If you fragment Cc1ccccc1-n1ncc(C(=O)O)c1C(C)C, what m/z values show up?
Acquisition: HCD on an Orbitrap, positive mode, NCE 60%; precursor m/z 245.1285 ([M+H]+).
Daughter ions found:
41.0384 14
43.0540 10
65.0382 22
91.0538 100
103.0538 10
105.0695 37
115.0538 8
117.0569 56
118.0647 34
130.0648 47
132.0804 27
133.0756 9
142.0522 9
142.0648 10
157.0756 28
158.0595 11
159.0912 27
185.0707 32
185.1071 15
201.0657 9
